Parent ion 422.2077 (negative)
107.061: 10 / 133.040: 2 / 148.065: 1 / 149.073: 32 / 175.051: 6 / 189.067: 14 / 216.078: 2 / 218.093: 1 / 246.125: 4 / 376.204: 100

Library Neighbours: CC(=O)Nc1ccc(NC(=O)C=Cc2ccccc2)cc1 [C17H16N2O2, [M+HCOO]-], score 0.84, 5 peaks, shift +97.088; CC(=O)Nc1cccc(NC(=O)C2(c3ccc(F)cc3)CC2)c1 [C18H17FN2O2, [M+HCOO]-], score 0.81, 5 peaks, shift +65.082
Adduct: [M+HCOO]-
Candidate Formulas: C23H27N3O2 (-2.2 ppm), C16H32N3O5P (+4.1 ppm), C21H26F3N3 (+4.3 ppm), C17H33Cl2N5 (-4.8 ppm), C11H24F5N9 (+5.3 ppm); 40 CHNOPSFCl formulas within 10 ppm
Formula: C23H27N3O2
Precursor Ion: C24H28N3O4-
Fragments: 376.204 C23H26N3O2-, 246.125 C13H16N3O2-, 189.067 C10H9N2O2-, 175.051 C9H7N2O2-, 149.073 C8H9N2O-, 107.061 C6H7N2-
Smiles: CC(=O)Nc1cccc(NC(=O)CN(C2CC2)C2CCCc3ccccc32)c1
Instrument: Bruker timsTOF Pro 2
Collision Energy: 20/40/60 eV combined
Ccs: 204.8
